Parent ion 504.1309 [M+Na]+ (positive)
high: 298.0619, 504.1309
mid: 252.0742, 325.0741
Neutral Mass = 481.1420
Formula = C23H23N5O5S
Smiles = COc1ccc(-c2nnc(SCC(=O)Nc3c(C)n(C)n(-c4ccccc4)c3=O)o2)cc1OC
Instrument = Orbitrap ID-X, MSn scans merged into one pseudo-MS2
Collision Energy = merged NCE 20/40/45/60
